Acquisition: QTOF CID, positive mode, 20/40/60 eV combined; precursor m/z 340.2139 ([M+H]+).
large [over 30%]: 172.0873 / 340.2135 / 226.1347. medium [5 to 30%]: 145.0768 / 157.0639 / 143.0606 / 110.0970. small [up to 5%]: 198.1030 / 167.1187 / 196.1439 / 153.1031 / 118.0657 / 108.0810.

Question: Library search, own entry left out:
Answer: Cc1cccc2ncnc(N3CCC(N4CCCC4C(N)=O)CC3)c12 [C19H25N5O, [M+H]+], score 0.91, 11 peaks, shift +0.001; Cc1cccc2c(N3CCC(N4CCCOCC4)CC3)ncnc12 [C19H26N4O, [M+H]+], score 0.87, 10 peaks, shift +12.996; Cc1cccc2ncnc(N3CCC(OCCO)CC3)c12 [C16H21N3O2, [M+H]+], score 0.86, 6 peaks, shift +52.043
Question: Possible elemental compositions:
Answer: C16H34FNOS2 (+0.1 ppm), C11H27ClFN9 (+1.3 ppm), C19H25N5O (+2.1 ppm), C11H29N7O3S (+4.0 ppm), C16H29N5OS (-7.8 ppm); 21 CHNOPSFCl formulas within 10 ppm
Question: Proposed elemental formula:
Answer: C19H25N5O
Question: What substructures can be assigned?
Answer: amide, tertiary amine, benzene ring, piperidine, pyrrolidine, pyrimidine
Question: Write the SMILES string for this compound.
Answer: Cc1ccc2ncnc(N3CCC(N4CCCC4C(N)=O)CC3)c2c1
Question: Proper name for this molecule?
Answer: 1-[1-(6-methylquinazolin-4-yl)piperidin-4-yl]pyrrolidine-2-carboxamide
